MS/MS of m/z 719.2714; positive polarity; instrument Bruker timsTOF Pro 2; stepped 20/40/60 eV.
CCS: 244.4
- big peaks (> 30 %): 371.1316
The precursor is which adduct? [2M+Na]+. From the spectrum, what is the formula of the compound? C14H19F3N4O3.
